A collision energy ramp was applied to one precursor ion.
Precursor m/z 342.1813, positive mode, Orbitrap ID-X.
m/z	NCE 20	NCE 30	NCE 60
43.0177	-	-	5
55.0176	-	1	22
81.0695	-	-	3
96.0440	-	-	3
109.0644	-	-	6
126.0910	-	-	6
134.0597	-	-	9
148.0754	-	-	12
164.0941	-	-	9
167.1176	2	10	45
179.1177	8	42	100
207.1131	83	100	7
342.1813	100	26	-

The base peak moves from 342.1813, C19H24N3O3+, at the lowest energy to 179.1177, C10H15N2O+, at the highest.
adduct: [M+H]+
formula: C19H23N3O3
smiles: CC(=O)c1cccc(NC(=O)Cn2c(C)nc(C(C)(C)C)cc2=O)c1
